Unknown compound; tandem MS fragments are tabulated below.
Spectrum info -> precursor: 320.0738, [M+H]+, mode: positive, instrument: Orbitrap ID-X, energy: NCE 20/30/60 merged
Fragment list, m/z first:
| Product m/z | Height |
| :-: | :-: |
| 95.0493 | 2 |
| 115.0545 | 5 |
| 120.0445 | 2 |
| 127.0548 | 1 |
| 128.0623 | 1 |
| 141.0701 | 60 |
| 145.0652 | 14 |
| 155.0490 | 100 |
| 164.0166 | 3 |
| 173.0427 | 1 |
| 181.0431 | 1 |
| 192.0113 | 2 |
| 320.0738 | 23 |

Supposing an [M+H]+ ion, M works out to 320.0738 - 1.0073 = 319.0665 Da.
35 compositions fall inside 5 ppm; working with C19H13NO2S (-0.6 ppm; RDBE 14).
Which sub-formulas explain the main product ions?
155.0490 C11H7O+, loss of C8H7NOS
141.0701 C11H9+, loss of C8H5NO2S
Substructures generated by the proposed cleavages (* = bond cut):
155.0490 *C(=O)c1ccc2ccccc2c1
So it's c1cc2ccccc2cc1C(=O)CSc1nc2ccccc2o1, which fits C19H13NO2S.
